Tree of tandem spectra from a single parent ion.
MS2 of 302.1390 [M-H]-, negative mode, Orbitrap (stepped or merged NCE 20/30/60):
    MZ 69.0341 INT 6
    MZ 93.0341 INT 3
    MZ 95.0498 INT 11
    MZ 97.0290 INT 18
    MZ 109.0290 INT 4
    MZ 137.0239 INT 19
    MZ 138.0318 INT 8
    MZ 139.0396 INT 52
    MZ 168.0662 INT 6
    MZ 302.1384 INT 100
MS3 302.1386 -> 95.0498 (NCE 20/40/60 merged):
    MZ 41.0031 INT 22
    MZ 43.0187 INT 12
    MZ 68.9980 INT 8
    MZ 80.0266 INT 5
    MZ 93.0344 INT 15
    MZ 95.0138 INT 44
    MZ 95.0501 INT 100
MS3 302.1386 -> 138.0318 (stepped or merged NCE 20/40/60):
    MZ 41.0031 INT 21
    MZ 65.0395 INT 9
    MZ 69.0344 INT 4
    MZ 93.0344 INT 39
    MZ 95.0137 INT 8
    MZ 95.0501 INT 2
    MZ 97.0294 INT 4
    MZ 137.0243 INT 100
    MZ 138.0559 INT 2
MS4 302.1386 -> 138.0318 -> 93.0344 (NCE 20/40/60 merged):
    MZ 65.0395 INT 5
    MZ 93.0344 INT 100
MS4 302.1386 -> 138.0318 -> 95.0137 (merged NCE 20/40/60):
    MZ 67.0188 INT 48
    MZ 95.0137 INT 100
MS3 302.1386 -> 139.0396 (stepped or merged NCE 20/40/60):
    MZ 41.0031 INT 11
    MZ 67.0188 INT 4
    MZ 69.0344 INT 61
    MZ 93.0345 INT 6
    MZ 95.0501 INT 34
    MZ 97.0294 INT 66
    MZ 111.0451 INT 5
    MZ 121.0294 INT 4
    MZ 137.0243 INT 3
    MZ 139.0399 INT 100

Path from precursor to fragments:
C17H20NO4- -(C11H13NO3)-> C6H7O-
C17H20NO4- -(C10H14NO)-> C7H6O3- -(CHO2)-> C6H5O-
C17H20NO4- -(C10H14NO)-> C7H6O3- -(C2H3O)-> C5H3O2-
C17H20NO4- -(C10H13NO)-> C7H7O3-
formula	C17H21NO4
name	fenoterol
smiles	CC(Cc1ccc(O)cc1)NCC(O)c1cc(O)cc(O)c1
